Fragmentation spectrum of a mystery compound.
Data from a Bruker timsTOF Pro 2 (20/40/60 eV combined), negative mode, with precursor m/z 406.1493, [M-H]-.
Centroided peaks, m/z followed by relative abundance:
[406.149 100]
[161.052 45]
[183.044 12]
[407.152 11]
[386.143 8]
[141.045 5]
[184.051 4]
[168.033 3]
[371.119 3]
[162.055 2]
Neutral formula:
C22H19F2N5O
Enter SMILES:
N(C(=O)c1c[nH]nc1-c1ccccc1F)C(C)c1ccc(-n2cc(C)cn2)c(F)c1
